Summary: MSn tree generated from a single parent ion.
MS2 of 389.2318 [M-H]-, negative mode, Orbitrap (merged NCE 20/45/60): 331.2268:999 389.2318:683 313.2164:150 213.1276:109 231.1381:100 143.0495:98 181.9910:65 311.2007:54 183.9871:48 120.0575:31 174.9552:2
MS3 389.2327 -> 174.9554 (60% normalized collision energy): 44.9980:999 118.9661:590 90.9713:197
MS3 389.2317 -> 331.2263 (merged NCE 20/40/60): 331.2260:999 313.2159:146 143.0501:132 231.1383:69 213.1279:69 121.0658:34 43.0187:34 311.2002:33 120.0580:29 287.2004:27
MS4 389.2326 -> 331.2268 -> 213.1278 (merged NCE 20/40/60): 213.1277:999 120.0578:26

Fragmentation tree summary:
C23H33O5- -(C2H2O2)-> C21H31O3- -(C6H14O2)-> C15H17O-
Molecular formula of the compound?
C23H34O5
What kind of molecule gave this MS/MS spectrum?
Benzenoids > Benzene and substituted derivatives > Phenoxyacetic acid derivatives
Resolved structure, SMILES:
CCCCCC(O)CCC1C(O)CC2Cc3c(cccc3OCC(=O)O)CC21
Give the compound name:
Treprostinil
